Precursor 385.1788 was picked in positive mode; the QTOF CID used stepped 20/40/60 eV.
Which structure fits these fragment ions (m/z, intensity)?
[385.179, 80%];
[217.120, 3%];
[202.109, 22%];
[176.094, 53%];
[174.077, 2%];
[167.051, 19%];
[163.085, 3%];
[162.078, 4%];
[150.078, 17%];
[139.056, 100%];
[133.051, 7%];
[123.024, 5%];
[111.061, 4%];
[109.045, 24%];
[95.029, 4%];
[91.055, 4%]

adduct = [M+H]+
formula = C19H21FN6O2
smiles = COC(=O)C(c1ccc(F)cc1)N1CCN(c2ncnc3c2cnn3C)CC1
